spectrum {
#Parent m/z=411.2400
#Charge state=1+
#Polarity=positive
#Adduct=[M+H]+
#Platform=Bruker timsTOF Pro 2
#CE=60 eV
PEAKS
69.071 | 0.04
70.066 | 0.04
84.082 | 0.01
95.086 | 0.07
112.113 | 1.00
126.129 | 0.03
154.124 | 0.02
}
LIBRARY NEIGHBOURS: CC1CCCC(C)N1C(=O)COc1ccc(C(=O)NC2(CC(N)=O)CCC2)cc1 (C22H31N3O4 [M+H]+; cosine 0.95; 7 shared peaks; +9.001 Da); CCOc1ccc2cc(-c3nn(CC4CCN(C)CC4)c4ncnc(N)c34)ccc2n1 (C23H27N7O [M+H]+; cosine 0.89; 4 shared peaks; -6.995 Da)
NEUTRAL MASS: 410.2318
FORMULA: C23H30N4O3
GROUPS: amide, benzene ring, piperidine, pyrrolidine, pyrazole
SMILES: CC1CCCC(C)N1C(=O)COc1ccc(C(=O)N2CCC(n3cccn3)C2)cc1
